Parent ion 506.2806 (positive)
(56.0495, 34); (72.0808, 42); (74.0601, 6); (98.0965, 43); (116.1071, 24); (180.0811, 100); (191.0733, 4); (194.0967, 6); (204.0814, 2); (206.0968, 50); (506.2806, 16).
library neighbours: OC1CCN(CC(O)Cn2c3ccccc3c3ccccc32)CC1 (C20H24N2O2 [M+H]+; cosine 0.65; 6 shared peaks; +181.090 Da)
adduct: [M+H]+
neutral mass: 505.2729
candidate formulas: C21H42ClF2N3O6 (+0.6 ppm), C33H35N3O2 (+0.8 ppm), C32H40ClNO2 (-2.8 ppm), C28H35F4N3O (+3.4 ppm); 85 CHNOPSFCl formulas within 5 ppm
formula: C33H35N3O2
smiles: C(C)(C)NCC(O)COC(Cn1c2ccccc2c2ccccc21)Cn1c2ccccc2c2ccccc21
instrument: Orbitrap ID-X
collision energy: NCE 20/45/60 merged
